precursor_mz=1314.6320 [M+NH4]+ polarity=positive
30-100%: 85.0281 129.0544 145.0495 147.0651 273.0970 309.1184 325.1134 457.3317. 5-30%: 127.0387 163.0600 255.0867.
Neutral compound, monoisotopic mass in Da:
1296.5986
MolecularFormula:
C60H96O30
What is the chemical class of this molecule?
Terpene glycosides
Propose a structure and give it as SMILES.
C12(C)CC(O)C(OC3OC(CO)C(O)C(O)C3O)C(C)(C(=O)O)C1CCC1(C)C2CC=C2C3CC(C)(C)CCC3(C(=O)OC3OC(COC4OC(CO)C(OC5OC(C)C(O)C(O)C5O)C(O)C4O)C(O)C(O)C3OC3OC(CO)C(O)C(O)C3O)CCC21C
Which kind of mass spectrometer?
Orbitrap ID-X
Collision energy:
NCE 20%
